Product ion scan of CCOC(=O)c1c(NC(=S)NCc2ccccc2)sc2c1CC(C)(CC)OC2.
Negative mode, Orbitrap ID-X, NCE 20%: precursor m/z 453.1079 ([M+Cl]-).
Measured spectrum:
Intense [over 30%]: 268.1002 [C13H18NO3S-]; 417.1306 [C21H25N2O3S2-] | Moderate [5 to 30%]: 150.0009; 222.0582
